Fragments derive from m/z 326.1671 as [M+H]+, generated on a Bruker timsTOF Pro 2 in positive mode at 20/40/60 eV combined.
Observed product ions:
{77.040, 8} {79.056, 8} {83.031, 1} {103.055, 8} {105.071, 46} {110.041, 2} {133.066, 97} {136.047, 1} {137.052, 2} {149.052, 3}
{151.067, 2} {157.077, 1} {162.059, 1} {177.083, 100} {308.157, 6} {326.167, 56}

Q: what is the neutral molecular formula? C19H20FN3O
Enter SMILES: Cc1ccc(C(=O)NCCc2nc3c(F)cccc3n2C)c(C)c1
